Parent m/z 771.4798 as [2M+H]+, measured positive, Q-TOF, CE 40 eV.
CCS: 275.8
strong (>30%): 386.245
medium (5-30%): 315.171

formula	C22H31N3O3
smiles	C1CC(C)(N2CCCC2)CCN1C(=O)C1CC(=O)N(c2ccccc2OC)C1
